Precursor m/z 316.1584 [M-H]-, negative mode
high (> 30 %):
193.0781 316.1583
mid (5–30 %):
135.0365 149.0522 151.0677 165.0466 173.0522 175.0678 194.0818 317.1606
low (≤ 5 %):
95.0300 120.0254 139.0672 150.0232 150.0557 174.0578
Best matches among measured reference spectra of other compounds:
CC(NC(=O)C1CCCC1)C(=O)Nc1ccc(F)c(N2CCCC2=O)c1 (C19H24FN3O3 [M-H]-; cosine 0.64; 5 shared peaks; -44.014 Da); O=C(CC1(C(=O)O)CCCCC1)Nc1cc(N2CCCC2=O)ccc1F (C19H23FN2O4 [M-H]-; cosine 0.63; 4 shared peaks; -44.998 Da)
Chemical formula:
C16H20FN5O
Peak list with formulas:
193.0781 C10H10FN2O-; 175.0678 C10H8FN2-; 173.0522 C10H6FN2-; 165.0466 C8H6FN2O-; 149.0522 C8H6FN2-
Which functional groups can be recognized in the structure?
lactam, aniline nitrogen, benzene ring, aryl fluoride
2D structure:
CC(C)c1nc(CN2CCC(=O)N(C)c3cc(F)ccc32)n[nH]1
Which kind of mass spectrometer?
Bruker timsTOF Pro 2
Collision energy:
stepped 20/40/60 eV
Collision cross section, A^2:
178.9
